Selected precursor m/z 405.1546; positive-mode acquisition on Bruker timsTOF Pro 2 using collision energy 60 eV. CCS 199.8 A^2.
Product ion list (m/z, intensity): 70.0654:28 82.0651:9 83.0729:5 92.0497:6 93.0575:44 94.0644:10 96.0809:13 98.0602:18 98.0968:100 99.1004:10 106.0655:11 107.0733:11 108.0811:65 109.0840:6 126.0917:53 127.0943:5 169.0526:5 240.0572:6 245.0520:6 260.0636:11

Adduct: [M+H]+
Formula: C20H19F3N4O2
Smiles: CN1CCC(c2nc(-c3ccc(Oc4ccccc4C(F)(F)F)nc3)no2)CC1
